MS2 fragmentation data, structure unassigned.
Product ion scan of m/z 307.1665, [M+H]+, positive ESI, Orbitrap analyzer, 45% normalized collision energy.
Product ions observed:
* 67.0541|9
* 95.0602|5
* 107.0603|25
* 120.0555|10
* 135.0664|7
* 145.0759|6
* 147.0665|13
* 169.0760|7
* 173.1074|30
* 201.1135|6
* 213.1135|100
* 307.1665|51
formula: C17H18N6
smiles: c1ccc(N2CC3CCN(c4ccc5nccn5n4)C3C2)nc1
name: 2-(1-{imidazo[1,2-b]pyridazin-6-yl}-octahydropyrrolo[3,4-b]pyrrol-5-yl)pyridine
